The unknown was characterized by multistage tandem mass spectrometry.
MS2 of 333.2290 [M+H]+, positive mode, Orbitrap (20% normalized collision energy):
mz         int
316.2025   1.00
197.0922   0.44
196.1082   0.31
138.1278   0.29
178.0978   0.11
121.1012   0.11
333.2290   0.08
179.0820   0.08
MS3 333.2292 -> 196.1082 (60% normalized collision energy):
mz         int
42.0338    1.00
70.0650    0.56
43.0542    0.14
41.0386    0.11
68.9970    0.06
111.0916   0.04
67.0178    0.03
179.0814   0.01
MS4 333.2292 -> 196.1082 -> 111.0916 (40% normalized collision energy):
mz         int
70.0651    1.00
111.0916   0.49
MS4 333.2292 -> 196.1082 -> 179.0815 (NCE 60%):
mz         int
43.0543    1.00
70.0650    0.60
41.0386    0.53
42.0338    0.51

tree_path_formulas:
C18H29N4O2+ -(C9H15N)-> C9H14N3O2+ -(C3H3NO2)-> C6H11N2+
C18H29N4O2+ -(C9H15N)-> C9H14N3O2+ -(H3N)-> C9H11N2O2+
Based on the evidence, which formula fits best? C18H28N4O2
2D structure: Cc1nc(C(C)C)[nH]c(=O)c1C(=O)NC1C2CCCC1CC(N)C2
